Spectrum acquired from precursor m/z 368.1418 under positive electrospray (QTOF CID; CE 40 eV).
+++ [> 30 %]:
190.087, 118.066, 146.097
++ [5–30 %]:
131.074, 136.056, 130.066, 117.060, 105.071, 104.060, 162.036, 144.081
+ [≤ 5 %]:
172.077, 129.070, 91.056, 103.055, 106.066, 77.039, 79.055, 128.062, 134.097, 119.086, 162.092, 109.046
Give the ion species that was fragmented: [M+H]+
Provide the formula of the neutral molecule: C20H18FN3O3
Structure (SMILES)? CC(NC(=O)c1cc2cc(F)ccc2[nH]1)c1cccc(N2CCOC2=O)c1
